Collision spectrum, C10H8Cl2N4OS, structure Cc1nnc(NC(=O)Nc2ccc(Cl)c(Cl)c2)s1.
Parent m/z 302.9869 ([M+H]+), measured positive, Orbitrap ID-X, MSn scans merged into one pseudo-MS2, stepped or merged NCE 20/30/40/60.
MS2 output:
| mz | I | label |
| :-: | :-: | :-: |
| 42.0338 | 124 |  |
| 43.0290 | 304 | CH3N2+ |
| 47.9902 | 100 |  |
| 75.0009 | 390 |  |
| 99.0008 | 90 | C3H3N2S+ |
| 116.0274 | 1000 | C3H6N3S+ |
| 142.0067 | 157 | C4H4N3OS+ |
| 302.9870 | 242 | C10H9Cl2N4OS+ |
